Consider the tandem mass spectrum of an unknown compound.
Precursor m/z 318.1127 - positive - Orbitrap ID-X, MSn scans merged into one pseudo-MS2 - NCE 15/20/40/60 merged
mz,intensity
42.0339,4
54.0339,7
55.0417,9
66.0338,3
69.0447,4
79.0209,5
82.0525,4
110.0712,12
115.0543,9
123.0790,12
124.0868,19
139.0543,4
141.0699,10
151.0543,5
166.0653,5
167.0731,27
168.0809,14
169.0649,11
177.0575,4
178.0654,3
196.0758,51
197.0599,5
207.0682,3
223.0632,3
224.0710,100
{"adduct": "[M+H]+", "precursor_ion": "C20H16NO3+", "formula": "C20H15NO3", "rdbe": "14", "class": "Indolines", "groups": "lactam; phenol; benzene ring", "name": "Oxyphenisatin", "smiles": "O=C1Nc2ccccc2C1(c1ccc(O)cc1)c1ccc(O)cc1"}
